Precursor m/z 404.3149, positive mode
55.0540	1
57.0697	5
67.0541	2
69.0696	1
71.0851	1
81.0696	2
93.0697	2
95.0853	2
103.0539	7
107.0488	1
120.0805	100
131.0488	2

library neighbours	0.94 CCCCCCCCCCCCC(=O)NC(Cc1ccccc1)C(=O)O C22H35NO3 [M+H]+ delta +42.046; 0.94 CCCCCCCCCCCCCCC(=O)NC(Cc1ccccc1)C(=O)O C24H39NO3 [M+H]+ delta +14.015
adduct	[M+H]+
neutral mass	403.3086
formula	C25H41NO3
fragments	120.0805 C8H10N+, 103.0539 C8H7+, 57.0697 C4H9+
rdbe	6
smiles	CC(C)CCCCCCCCCCCCC(=O)NC(Cc1ccccc1)C(=O)O
instrument	Orbitrap ID-X
collision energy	60% (normalized)
